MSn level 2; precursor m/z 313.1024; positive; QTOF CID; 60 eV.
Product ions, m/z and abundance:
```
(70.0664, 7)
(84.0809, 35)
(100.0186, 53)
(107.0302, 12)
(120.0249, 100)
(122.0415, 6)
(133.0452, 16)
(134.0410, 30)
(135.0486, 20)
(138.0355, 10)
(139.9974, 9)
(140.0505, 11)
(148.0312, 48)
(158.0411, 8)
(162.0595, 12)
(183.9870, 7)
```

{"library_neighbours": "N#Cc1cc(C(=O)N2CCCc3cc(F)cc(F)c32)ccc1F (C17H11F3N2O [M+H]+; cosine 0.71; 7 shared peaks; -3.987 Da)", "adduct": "[M+H]+", "formula": "C14H17FN2O3S", "groups": "nitrile; sulfonamide; benzene ring; morpholine; aryl fluoride", "smiles": "CCC1CN(S(=O)(=O)c2cccc(F)c2C#N)CC(C)O1", "name": "2-[(2-ethyl-6-methylmorpholin-4-yl)sulfonyl]-6-fluorobenzonitrile"}
